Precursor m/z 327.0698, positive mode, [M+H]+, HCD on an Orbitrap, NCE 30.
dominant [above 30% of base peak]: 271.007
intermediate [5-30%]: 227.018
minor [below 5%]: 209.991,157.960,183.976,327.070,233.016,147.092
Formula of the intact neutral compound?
C14H19BrN2O2
Formula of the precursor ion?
C14H20BrN2O2+
Please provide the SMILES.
CC(C)(C)OC(=O)N1CCCC1c1cncc(Br)c1
